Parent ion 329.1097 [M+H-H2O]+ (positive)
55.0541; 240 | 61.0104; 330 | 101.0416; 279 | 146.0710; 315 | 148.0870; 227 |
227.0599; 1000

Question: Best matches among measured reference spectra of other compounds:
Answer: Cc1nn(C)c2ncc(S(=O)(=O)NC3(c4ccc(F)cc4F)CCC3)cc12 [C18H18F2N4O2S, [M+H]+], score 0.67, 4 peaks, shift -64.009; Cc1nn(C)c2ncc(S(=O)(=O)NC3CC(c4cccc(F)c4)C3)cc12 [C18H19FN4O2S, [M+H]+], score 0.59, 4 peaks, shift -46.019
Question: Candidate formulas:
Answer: C13H22N4O3S2 (-1.0 ppm), C19H20FO3P (-1.2 ppm), C12H18N4O8 (+1.5 ppm); 44 CHNOPSFCl formulas within 5 ppm
Question: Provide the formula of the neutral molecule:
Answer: C13H22N4O3S2
Question: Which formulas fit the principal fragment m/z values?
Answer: 227.0599 C8H11N4O2S+; 148.0870 C8H10N3+; 146.0710 C8H8N3+; 101.0416 C5H9S+; 61.0104 C2H5S+; 55.0541 C4H7+
Question: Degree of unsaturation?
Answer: 5
Question: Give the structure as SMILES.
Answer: CSCC(C)(O)CNc1ccc(S(=O)(=O)NCC2CC2)nn1
Question: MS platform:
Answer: Orbitrap ID-X
Question: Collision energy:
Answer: NCE 45%
